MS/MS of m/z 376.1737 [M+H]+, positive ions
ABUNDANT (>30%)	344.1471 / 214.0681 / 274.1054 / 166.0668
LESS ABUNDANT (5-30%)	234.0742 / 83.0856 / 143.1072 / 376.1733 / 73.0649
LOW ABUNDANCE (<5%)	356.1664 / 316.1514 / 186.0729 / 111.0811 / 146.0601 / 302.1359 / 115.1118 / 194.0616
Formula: C18H24F3NO4
Fragments: 344.1471 C17H21F3NO3+, 274.1054 C13H15F3NO2+, 234.0742 C10H11F3NO2+, 143.1072 C8H15O2+, 83.0856 C6H11+
Neutral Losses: CH4O (methanol) to 344.1471
Smiles: COC(=O)C(C)(C)C(C)(C)NC(=O)C(C)Oc1ccccc1C(F)(F)F
Name: methyl 2,2,3-trimethyl-3-{2-[2-(trifluoromethyl)phenoxy]propanamido}butanoate
Instrument: Bruker timsTOF Pro 2
Collision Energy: 20 eV
Ccs: 178.5
